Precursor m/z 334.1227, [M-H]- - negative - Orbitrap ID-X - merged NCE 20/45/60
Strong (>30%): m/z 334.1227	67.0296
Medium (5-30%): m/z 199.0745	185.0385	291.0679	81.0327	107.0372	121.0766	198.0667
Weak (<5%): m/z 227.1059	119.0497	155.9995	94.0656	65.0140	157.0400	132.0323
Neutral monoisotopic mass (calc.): 335.1304
Formula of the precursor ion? C16H20N3O3S-
Which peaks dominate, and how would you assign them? 291.0679 C13H13N3O3S-; 185.0385 C7H9N2O2S-; 155.9995 C5H4N2O2S-; 121.0766 C7H9N2-; 119.0497 C8H7O-; 107.0372 C6H5NO-; 94.0656 C6H8N-; 67.0296 C3H3N2-
Peak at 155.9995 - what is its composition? C5H4N2O2S-
For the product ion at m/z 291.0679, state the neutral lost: C3H7
What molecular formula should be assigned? C16H21N3O3S
Ring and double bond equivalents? 8
Functional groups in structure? aniline nitrogen, sulfonamide, benzene ring, pyrazole
Elucidated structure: CC(C)Oc1ccccc1NS(=O)(=O)c1ccnn1C1CCC1
